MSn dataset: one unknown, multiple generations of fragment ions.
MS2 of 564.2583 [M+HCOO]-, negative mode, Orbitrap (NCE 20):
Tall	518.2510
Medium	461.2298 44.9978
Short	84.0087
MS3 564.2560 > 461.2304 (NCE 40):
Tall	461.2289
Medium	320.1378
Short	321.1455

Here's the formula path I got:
C28H34N7O6- -(C3H5NO3)-> C25H29N6O3-
FORMULA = C27H33N7O4
SMILES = CNC(=O)Nc1ccc(-c2nc(N3CC4CCC(C3)O4)c3cnn(C4CCC5(CC4)OCCO5)c3n2)cc1
